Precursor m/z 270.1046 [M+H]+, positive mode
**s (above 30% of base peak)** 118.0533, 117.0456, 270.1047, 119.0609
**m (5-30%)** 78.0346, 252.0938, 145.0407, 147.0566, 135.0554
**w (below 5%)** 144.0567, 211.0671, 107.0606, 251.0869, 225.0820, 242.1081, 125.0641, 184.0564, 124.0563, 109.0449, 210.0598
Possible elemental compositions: C15H12FN3O (+3.3 ppm), C14H17ClFNO (-3.5 ppm), C10H21ClNO3P (+9.5 ppm), C10H15N5O2S (+10.0 ppm); 21 CHNOPSFCl formulas within 10 ppm. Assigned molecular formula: C15H12FN3O. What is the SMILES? Fc1ccc(NC(=O)c2ccc3nccn3c2)c(C)c1. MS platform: Bruker timsTOF Pro 2. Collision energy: 40 eV. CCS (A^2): 164.3.
